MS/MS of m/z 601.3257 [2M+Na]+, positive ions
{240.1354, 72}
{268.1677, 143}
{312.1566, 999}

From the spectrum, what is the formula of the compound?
C17H23NO3
Which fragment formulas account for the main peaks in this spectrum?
312.1566 C17H23NNaO3+; 268.1677 C16H23NNaO+; 240.1354 C14H19NNaO+
Elucidated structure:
O=C(O)C(c1ccccc1)N1CCC2(O)CCCCC2C1
Exam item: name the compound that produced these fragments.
rac-2-[(4aR,8aR)-4a-hydroxy-decahydroisoquinolin-2-yl]-2-phenylacetic acid
Which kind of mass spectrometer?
Bruker timsTOF Pro 2
Energy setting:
20/40/60 eV combined
Collision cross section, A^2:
261.4
